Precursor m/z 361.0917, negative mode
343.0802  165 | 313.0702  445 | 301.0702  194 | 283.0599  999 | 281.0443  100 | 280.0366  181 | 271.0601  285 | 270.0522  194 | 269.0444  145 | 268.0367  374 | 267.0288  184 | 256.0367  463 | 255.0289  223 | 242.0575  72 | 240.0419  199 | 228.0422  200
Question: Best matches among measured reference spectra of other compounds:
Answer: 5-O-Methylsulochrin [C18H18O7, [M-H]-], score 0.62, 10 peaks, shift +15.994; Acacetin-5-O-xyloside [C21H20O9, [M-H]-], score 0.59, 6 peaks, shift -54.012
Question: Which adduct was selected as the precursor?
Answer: [M-H]-
Question: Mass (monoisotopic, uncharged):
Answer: 362.1002
Question: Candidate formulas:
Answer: C16H24Cl2N2OS (+0.9 ppm), C15H18N6OS2 (+1.7 ppm), C18H18O8 (-3.3 ppm), C10H10F4N10O (+4.0 ppm); 62 CHNOPSFCl formulas within 5 ppm
Question: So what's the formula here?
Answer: C18H18O8
Question: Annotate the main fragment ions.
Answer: 313.0702 C17H13O6-, 283.0599 C16H11O5-, 271.0601 C15H11O5-, 268.0367 C15H8O5-, 256.0367 C14H8O5-, 255.0289 C14H7O5-, 240.0419 C14H8O4-, 228.0422 C13H8O4-
Question: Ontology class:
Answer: Organoheterocyclic compounds > Benzopyrans > 1-benzopyrans
Question: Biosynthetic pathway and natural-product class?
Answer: Polyketides / Xanthones
Question: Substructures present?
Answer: phenol; alcohol; methoxy; benzene ring
Question: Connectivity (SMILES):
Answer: COc1cc(O)c(C(CO)C(O)CO)c2oc3cccc(O)c3c(=O)c12
Question: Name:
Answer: Secosterigmatocystin
Question: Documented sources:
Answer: Bipolaris sorokiniana, Aspergillus nidulans
Question: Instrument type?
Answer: Orbitrap ID-X
Question: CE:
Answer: 45% (normalized)
